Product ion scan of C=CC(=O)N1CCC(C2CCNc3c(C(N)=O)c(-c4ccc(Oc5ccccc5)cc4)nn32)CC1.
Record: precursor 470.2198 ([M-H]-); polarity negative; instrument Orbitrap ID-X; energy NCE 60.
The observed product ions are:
ProductMz,Abundance
262.0972,100
41.9980,75
305.1027,47
185.0585,29
287.0916,18
